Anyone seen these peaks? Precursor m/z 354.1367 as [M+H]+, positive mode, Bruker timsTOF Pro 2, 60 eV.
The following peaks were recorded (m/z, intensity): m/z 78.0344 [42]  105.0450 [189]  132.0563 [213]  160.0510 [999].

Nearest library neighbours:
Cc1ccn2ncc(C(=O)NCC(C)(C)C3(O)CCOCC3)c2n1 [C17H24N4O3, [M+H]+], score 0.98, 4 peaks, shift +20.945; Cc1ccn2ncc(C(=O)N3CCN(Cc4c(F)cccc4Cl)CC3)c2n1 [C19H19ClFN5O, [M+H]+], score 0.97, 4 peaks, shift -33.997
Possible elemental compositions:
C18H16FN5O2 (+1.8 ppm), C14H21F2NO7 (+2.3 ppm), C13H25ClN3O4P (+6.5 ppm); 71 CHNOPSFCl formulas within 10 ppm
What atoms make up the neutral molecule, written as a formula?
C18H16FN5O2
Report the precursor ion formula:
C18H17FN5O2+
SMILES:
Cc1ccn2ncc(C(=O)NC3CCN(c4ccccc4F)C3=O)c2n1
